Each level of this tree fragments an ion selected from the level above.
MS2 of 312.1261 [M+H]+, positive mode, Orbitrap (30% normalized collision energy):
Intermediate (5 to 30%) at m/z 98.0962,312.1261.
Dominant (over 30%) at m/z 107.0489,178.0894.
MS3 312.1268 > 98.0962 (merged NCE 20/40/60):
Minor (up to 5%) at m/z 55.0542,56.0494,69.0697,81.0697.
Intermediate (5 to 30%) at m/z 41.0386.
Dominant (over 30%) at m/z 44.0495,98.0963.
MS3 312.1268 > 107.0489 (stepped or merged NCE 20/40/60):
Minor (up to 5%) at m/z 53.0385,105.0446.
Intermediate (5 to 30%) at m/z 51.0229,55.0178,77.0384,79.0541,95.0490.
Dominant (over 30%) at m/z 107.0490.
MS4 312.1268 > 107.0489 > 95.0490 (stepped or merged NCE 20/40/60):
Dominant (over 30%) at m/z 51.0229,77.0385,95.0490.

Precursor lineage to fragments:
C15H22NO4S+ -(C9H10O4S)-> C6H12N+
C15H22NO4S+ -(C8H15NO3S)-> C7H7O+ -(C)-> C6H7O+
1. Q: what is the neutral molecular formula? C15H21NO4S
2. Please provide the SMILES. CS(=O)(=O)C1CCCN(C(=O)Cc2ccc(O)cc2)CC1
